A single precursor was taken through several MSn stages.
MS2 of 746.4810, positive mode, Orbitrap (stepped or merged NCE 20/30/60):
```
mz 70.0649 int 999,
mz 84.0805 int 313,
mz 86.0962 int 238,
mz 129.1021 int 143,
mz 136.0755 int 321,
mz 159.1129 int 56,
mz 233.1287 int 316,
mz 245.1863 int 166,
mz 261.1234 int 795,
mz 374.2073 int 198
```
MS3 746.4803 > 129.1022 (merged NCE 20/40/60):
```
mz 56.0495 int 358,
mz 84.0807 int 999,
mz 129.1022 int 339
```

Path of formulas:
C38H64N7O8+ -(C32H51N5O7)-> C6H13N2O+
1. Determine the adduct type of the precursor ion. [M+H]+
2. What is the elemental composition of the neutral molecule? C38H63N7O8
3. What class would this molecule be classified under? Amino acids, peptides, and analogues
4. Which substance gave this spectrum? Neuromedin N
5. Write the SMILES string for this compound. CCC(C)C(NC(=O)C(Cc1ccc(O)cc1)NC(=O)C1CCCN1C(=O)C(NC(=O)C(N)CCCCN)C(C)CC)C(=O)NC(CC(C)C)C(=O)O
